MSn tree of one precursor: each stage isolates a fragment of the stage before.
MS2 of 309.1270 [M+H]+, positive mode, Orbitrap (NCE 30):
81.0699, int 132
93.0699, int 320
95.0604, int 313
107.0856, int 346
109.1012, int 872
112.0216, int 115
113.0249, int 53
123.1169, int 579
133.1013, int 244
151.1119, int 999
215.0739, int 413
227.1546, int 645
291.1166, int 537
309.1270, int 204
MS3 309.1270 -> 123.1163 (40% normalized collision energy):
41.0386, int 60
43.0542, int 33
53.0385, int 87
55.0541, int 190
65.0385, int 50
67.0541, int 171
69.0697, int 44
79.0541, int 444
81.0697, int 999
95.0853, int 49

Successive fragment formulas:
C15H21N2O3S+ -(C6H6N2O3S)-> C9H15+
Best-fit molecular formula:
C15H20N2O3S
Enter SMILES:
CC1(C)C2CCC1(CS(=O)(=O)Nc1ccccn1)C(=O)C2
